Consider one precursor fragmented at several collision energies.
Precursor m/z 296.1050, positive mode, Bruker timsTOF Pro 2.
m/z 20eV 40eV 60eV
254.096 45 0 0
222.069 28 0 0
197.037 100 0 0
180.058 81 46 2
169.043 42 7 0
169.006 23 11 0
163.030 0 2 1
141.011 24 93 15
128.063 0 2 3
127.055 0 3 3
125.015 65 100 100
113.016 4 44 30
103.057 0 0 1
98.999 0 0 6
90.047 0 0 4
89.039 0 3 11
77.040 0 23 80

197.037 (C10H10ClO2+) rules the low-energy spectrum, and 125.015 (C7H6Cl+) rules the high-energy one.
Adduct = [M+H]+
Fragments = 254.096 C13H17ClNO2+, 222.069 C12H13ClNO+, 197.037 C10H10ClO2+, 180.058 C10H11ClN+, 169.043 C9H10ClO+, 169.006 C8H6ClO2+, 141.011 C7H6ClO+, 125.015 C7H6Cl+
Formula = C15H18ClNO3
Name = ethyl 2-(4-chlorophenyl)-2-(N-cyclopropylacetamido)acetate
Smiles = CCOC(=O)C(c1ccc(Cl)cc1)N(C(C)=O)C1CC1
